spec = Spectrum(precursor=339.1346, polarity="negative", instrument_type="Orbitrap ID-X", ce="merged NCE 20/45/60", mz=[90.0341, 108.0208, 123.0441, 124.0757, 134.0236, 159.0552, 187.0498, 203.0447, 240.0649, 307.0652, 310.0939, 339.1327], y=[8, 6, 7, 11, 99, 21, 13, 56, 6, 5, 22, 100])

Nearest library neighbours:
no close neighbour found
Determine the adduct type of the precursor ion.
[M-H]-
What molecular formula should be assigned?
C19H20N2O4
Output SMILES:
CCOc1ccc(-c2n[nH]c(C)c2Oc2cccc(OC)c2)c(O)c1
